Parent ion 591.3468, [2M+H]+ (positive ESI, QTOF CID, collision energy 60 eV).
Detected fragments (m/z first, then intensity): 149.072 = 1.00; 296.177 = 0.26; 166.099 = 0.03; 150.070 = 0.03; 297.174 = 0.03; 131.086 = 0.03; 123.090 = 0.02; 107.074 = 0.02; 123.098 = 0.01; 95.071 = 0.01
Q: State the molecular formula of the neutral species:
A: C18H21N3O
Q: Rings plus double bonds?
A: 10
Q: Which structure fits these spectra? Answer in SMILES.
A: Cc1ccc(CNC(=O)NC2(C)Cc3ccccc3C2)cn1
